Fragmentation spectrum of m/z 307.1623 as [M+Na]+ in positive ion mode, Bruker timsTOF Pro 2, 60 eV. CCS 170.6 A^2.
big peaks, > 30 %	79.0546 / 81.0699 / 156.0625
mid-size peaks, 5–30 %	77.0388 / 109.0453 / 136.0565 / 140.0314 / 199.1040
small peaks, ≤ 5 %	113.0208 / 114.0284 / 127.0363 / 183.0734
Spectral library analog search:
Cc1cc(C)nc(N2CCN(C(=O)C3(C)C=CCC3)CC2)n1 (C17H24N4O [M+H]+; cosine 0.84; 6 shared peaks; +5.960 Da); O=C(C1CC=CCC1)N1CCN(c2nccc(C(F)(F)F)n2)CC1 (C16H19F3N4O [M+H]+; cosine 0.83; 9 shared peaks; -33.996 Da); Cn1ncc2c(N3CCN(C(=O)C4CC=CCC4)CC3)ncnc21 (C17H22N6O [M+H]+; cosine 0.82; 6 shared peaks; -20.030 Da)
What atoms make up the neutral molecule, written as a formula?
C14H24N2O4
Best-matching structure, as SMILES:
CC(C)CN(CC(N)=O)C(=O)C1CCCC(C(=O)O)C1
